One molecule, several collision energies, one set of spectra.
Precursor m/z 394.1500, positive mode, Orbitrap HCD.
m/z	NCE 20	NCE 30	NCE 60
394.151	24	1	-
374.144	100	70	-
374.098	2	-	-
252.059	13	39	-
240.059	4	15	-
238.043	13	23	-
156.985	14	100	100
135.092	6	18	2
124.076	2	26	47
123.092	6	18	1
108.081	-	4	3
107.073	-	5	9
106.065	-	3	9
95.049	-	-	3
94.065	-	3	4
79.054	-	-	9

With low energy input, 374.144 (C20H22ClFN3O+) is the prominent product ion; with high energy input, 156.985 (C7H3ClFO+) is.
Which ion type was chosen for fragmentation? [M+H]+
MS2 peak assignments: 374.144 C20H22ClFN3O+, 252.059 C13H12ClFNO+, 240.059 C12H12ClFNO+, 238.043 C12H10ClFNO+, 156.985 C7H3ClFO+, 135.092 C8H11N2+, 124.076 C7H10NO+, 123.092 C7H11N2+
What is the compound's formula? C20H22ClF2N3O
Structure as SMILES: Cc1ccc(CNCC2(F)CCN(C(=O)c3ccc(F)c(Cl)c3)CC2)nc1
Which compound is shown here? Befiradol
